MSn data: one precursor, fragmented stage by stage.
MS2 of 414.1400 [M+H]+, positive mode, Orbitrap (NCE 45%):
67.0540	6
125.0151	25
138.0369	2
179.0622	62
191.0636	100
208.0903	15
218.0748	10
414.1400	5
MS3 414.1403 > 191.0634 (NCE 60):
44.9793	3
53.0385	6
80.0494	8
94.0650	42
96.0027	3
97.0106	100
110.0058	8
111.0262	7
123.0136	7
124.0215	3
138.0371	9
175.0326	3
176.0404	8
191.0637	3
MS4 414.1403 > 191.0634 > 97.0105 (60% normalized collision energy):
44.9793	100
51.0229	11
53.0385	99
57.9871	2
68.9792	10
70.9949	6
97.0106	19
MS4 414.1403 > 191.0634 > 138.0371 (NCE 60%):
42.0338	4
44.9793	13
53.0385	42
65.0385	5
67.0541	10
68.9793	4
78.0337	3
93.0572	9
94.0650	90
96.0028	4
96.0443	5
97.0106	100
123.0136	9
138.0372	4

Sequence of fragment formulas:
C22H25ClN3OS+ -(C12H14ClNO)-> C10H11N2S+ -(C3H3N)-> C7H8NS+
{"formula": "C22H24ClN3OS", "smiles": "Cn1cc(-c2cccs2)nc1CCNC(=O)C1(c2ccc(Cl)cc2)CCCC1"}
